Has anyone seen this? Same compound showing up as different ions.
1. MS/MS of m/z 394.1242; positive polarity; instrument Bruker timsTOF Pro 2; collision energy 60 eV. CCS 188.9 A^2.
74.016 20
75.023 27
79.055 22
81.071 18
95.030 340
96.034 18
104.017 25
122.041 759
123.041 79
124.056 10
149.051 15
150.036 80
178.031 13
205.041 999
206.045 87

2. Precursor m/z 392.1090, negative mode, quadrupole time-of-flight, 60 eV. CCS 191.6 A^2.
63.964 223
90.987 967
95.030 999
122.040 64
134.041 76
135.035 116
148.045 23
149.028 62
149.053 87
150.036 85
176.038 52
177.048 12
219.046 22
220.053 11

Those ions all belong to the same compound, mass 393.1169 from 394.1242 as [M+H]+; 393.1163 from 392.1090 as [M-H]-.
- Which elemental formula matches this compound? C18H20FN3O4S
- Key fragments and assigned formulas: from the [M-H]- precursor, 176.038 C6H10NO3S-, 149.053 C8H6FN2-, 95.030 C6H4F-, 90.987 C2H3O2S-, 63.964 O2S-
- Structure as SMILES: c1cc(-n2cc(O)c(C(=O)N3CCC4(CCC4)S(=O)(=O)CC3)n2)ccc1F
- Compound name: 8-[1-(4-fluorophenyl)-4-hydroxy-1H-pyrazole-3-carbonyl]-5lambda6-thia-8-azaspiro[3.6]decane-5,5-dione
